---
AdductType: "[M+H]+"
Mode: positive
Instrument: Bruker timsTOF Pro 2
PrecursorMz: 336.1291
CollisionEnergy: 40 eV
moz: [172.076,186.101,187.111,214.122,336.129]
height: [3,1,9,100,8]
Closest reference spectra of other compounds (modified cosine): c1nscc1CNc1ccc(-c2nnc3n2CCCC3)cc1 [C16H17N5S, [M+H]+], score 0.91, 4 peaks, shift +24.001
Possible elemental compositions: C14H17N5O5 (-3.4 ppm), C18H17N5S (+4.0 ppm), C13H23FN3O2PS (-4.3 ppm), C16H19FN3O2P (+5.8 ppm), C11H20F3NO7 (+7.9 ppm); 57 CHNOPSFCl formulas within 10 ppm
Identify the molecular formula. C18H17N5S
Degree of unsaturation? 13
List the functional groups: aniline nitrogen; nitrile; benzene ring; thiophene
Resolved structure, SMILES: N#Cc1csc(CNc2ccc(-c3nnc4n3CCCC4)cc2)c1
What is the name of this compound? 5-{[(4-{5H,6H,7H,8H-[1,2,4]triazolo[4,3-a]pyridin-3-yl}phenyl)amino]methyl}thiophene-3-carbonitrile
